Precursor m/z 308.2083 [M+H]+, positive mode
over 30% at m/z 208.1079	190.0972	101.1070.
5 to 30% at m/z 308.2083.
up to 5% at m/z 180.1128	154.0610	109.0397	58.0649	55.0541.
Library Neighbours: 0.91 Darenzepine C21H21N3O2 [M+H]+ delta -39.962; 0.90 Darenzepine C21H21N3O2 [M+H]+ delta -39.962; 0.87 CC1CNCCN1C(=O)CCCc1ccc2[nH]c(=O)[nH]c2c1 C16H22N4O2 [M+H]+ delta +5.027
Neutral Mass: 307.2008
Candidate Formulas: C15H25N5O2 (+0.6 ppm), C12H26FN5O3 (-3.1 ppm), C10H26ClN9 (+3.4 ppm), C13H30N3O3P (-4.7 ppm); 6 CHNOPSFCl formulas within 5 ppm
Formula: C15H25N5O2
Precursor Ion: C15H26N5O2+
Smiles: COc1nccc(C(=O)NCC(C)(C)N2CCN(C)CC2)n1
Instrument: Orbitrap ID-X
Collision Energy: NCE 30%
